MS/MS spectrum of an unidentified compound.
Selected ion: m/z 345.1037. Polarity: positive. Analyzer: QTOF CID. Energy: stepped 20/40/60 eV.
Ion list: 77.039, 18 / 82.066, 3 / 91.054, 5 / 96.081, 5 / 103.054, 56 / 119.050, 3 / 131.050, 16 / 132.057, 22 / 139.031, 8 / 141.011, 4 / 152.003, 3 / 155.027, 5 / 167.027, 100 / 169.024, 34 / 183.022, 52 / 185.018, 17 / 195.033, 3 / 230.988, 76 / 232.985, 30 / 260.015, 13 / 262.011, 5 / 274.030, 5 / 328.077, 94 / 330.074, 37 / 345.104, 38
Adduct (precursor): [M+H]+. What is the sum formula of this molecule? C15H21ClN2O3S. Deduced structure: CC1Cc2cc(S(=O)(=O)N3CCC(N)CC3C)cc(Cl)c2O1.
